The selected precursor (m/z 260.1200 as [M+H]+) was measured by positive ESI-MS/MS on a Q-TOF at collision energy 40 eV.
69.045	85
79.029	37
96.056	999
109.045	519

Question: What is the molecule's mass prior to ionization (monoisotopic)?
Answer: 259.1121
Question: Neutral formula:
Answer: C14H14FN3O
Question: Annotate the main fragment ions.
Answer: 109.045 C7H6F+, 96.056 C4H6N3+, 79.029 C4H3N2+
Question: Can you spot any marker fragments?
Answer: 109.045 = fluorobenzyl
Question: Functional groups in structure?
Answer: amide; benzene ring; aryl fluoride
Question: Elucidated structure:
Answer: CC(Cc1cccc(F)c1)C(=O)Nc1cnccn1
